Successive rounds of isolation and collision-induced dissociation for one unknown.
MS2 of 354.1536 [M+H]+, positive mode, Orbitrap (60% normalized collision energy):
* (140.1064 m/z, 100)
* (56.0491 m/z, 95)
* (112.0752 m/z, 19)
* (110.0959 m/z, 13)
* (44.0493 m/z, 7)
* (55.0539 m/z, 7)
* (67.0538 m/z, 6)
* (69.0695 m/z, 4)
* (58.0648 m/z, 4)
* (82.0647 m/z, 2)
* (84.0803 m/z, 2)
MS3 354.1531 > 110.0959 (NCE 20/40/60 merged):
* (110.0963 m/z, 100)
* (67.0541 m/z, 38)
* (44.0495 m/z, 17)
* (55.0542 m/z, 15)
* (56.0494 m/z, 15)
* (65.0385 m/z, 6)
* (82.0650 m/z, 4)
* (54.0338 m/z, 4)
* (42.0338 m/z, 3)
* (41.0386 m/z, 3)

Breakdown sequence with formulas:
C16H19F3N5O+ -(C9H7F3N4O)-> C7H12N+
- Identify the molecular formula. C16H18F3N5O
- Annotated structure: FC(F)(F)c1ccc(-n2nnnc2CN2CCOC3(CCC3)C2)cc1
